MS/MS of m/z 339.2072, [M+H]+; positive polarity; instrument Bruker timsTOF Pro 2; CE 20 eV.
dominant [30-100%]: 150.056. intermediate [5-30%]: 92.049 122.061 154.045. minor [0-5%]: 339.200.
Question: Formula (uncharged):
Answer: C21H26N2O2
Question: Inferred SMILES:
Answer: Cc1cccc(C2(CNC(=O)Cn3cccc(C)c3=O)CCCC2)c1
